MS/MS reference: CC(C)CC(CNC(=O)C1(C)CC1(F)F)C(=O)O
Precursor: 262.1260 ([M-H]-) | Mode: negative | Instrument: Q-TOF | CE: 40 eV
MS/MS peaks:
#Peak m/z	relative abundance (%)
84.046	26
87.025	4
93.021	9
94.030	53
97.066	5
110.026	2
114.037	100
115.076	34
134.042	41
176.107	2
212.131	10
